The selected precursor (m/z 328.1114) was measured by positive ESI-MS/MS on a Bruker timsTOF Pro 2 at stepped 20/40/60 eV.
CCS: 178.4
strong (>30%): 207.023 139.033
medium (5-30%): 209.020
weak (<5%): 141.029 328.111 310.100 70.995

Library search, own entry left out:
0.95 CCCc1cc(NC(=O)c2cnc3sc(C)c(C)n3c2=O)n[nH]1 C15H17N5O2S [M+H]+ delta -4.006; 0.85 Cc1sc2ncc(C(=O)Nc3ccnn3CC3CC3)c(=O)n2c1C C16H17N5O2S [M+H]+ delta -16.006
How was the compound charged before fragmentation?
[M+H]+
What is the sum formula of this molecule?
C17H17N3O2S
Note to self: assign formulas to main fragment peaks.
139.033 C6H7N2S+
Fragment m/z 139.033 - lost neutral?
C11H11NO2
Output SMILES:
Cc1sc2ncc(C(=O)Nc3cc(C)cc(C)c3)c(=O)n2c1C
